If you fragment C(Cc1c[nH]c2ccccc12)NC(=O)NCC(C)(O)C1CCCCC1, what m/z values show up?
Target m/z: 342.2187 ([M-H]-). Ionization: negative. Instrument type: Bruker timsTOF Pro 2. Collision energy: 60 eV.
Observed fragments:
above 30% of base peak:
142.0660 [C10H8N-] 159.0937 [C10H11N2-]
5-30%:
129.0594 [C9H7N-] 140.1099 [C8H14NO-]
below 5%:
116.0533 [C8H6N-]
Ion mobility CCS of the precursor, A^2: 181.2
